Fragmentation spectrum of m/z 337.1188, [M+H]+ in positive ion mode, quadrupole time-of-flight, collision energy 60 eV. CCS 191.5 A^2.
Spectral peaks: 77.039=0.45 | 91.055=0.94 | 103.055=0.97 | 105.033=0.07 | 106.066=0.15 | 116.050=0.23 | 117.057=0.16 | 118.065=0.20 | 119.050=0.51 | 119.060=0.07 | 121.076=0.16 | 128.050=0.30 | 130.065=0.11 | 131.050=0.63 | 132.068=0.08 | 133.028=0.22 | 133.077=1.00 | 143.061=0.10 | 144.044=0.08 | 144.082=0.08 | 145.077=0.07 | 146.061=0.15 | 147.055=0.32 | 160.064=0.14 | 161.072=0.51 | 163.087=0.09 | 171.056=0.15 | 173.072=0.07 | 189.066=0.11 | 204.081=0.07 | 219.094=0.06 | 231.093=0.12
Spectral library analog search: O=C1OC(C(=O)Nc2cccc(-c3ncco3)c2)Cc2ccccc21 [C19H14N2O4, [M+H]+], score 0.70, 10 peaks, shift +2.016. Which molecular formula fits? C19H16N2O4. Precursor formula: C19H17N2O4+. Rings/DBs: 13. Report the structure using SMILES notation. c1cc(NC(=O)C2Cc3ccccc3C(=O)O2)cc2c1NC(=O)CC2.
